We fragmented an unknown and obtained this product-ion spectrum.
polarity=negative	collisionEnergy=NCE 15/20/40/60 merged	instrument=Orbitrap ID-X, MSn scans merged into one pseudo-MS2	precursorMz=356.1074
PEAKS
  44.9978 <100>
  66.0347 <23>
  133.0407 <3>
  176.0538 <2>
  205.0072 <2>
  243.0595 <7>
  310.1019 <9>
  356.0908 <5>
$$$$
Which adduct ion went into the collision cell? [M+HCOO]-
Annotated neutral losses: CH2O2 (formic acid from the adduct) to 310.1019
What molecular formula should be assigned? C17H17N3OS
Number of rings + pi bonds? 11
Please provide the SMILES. O=C(CC(c1ccsc1)n1cccc1)NCc1ccccn1
Proposed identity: EiM08-39258
